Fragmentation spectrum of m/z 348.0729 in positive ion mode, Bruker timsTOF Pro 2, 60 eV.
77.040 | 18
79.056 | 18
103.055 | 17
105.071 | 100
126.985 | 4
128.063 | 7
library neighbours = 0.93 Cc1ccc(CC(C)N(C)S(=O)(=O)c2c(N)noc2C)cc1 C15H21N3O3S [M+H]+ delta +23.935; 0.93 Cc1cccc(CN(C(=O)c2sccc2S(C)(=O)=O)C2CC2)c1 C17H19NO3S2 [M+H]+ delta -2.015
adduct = [M+H]+
candidate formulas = C17H17NO3S2 (+1.8 ppm), C11H15Cl2N7O2 (-2.3 ppm), C16H13NO8 (+4.3 ppm), C10H18FNO9S (-8.7 ppm); 98 CHNOPSFCl formulas within 10 ppm
formula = C17H17NO3S2
fragments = 128.063 C10H8+, 105.071 C8H9+, 103.055 C8H7+, 79.056 C6H7+, 77.040 C6H5+
rdbe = 10
smiles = C#CCN(Cc1ccc(C)cc1)C(=O)c1sccc1S(C)(=O)=O
